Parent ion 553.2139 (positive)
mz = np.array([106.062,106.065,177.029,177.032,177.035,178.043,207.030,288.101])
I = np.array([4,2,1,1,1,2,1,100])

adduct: [2M+Na]+
formula: C14H16FNO3
fragments: 106.062 C5H9NNa+
smiles: C1CCC(NC(=O)Cc2cccc(F)c2)(C(=O)O)C1
instrument: Bruker timsTOF Pro 2
collision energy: 40 eV
ccs: 225.8
